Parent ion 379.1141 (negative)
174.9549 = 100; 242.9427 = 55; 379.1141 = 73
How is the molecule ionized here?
[M+Cl]-
Monoisotopic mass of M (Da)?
344.1460
Give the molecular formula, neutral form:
C15H19F3N4O2
Report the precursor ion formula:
C15H19ClF3N4O2-
RDBE:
7
Instrument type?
Orbitrap ID-X
CE:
NCE 20
